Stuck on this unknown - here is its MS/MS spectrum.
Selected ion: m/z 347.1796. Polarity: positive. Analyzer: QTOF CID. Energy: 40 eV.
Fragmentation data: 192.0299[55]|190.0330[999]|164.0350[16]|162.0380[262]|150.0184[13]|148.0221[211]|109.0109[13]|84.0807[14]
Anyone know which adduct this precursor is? [M+H]+
Neutral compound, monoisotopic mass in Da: 346.1715
Ion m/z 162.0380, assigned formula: C9H8NS+
The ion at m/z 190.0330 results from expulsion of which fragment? C9H19NO
Provide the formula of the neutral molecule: C19H26N2O2S
Which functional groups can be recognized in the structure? amide, benzene ring, piperidine, thiazole
Which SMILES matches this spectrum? C1CN(C(=O)CCc2nc3ccccc3s2)CCC1OCC(C)C
